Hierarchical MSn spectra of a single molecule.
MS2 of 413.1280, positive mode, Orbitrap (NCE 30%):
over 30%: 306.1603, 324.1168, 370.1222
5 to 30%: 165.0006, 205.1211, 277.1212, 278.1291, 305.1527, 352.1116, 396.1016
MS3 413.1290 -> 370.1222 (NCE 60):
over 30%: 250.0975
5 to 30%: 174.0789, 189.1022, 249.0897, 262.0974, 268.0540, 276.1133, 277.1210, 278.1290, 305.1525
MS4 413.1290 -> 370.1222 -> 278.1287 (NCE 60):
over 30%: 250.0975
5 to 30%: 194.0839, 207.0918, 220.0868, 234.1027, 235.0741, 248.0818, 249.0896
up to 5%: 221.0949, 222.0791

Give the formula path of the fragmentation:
C20H21N4O4S+ -(CHNO)-> C19H20N3O3S+
- How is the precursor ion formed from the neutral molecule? [M+H]+
- Best-fit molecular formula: C20H20N4O4S
- Substance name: 3-[(1,3-DIETHYL-2-OXO-2,3-DIHYDRO-1H-1,3-BENZIMIDAZOL-5-YL)AMINO]-1,1-DIOXO-1H-1-BENZOTHIOPHENE-2-CARBOXAMIDE
- Proposed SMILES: CCn1c(=O)n(CC)c2cc(NC3=C(C(N)=O)S(=O)(=O)c4ccccc43)ccc21
